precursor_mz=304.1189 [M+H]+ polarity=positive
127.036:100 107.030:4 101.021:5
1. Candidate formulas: C14H22FNOS2 (-3.5 ppm), C14H19F2NO2S (+3.9 ppm), C9H20ClF2N5S (+6.7 ppm); 35 CHNOPSFCl formulas within 10 ppm
2. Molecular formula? C14H19F2NO2S
3. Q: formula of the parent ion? C14H20F2NO2S+
4. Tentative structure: CCC(NCC1CCCS1(=O)=O)c1ccc(F)cc1F
5. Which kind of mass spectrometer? Bruker timsTOF Pro 2
6. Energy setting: 60 eV
7. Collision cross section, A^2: 165.9
